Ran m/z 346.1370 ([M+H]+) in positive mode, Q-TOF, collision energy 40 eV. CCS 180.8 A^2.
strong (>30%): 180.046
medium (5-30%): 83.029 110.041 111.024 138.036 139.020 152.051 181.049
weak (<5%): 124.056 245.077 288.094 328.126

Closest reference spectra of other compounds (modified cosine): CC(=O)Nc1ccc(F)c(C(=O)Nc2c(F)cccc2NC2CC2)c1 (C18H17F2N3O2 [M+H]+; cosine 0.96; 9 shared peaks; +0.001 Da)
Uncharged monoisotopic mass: 345.1289
Composition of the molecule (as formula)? C18H17F2N3O2
Q: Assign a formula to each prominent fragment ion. 328.126 C18H16F2N3O+, 180.046 C9H7FNO2+, 152.051 C8H7FNO+
Which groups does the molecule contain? amide, aniline nitrogen, benzene ring, aryl fluoride
SMILES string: c1(F)ccc(NC(=O)c2cc(NC(C)=O)ccc2F)c(NC2CC2)c1
